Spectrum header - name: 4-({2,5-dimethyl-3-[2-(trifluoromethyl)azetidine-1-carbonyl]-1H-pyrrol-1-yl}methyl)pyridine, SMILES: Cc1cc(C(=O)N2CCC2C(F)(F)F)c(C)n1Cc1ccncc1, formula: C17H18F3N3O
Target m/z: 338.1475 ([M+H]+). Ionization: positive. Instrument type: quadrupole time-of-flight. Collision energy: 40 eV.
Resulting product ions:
INTENSE (over 30%): 74.0041; 213.1028 [C13H13N2O+]
MODERATE (5 to 30%): 89.0199 [C4H3F2+]; 92.0499 [C6H6N+]; 109.0264 [C4H4F3+]; 124.0009 [C3HF3NO+]; 152.0324 [C5H5F3NO+]; 244.0830
CCS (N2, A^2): 177.0
